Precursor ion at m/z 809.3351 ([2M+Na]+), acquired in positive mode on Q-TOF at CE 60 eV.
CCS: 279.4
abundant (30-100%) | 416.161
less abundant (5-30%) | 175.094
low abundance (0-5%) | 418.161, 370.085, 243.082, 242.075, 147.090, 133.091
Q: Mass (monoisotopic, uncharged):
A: 393.1732
Q: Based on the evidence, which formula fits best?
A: C19H25ClFN5O
Q: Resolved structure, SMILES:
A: CC(c1nnnn1C1CCCCC1)N1CCOC(c2ccc(F)c(Cl)c2)C1
